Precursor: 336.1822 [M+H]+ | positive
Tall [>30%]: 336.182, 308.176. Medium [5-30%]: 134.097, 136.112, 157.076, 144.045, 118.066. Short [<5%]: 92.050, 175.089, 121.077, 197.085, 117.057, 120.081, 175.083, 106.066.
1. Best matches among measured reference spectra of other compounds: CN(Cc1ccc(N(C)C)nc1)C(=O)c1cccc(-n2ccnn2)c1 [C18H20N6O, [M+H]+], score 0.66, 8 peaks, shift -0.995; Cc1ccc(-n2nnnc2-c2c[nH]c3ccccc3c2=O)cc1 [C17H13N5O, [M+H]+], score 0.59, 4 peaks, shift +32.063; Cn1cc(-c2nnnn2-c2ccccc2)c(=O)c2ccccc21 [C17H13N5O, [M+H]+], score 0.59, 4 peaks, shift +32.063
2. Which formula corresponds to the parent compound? C19H21N5O
3. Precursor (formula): C19H22N5O+
4. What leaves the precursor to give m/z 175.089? C9H11N3
5. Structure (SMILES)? CC(C)C(c1cccnc1)N(C)C(=O)c1cccc(-n2ccnn2)c1
6. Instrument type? Bruker timsTOF Pro 2
7. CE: 20 eV
8. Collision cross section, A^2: 176.9
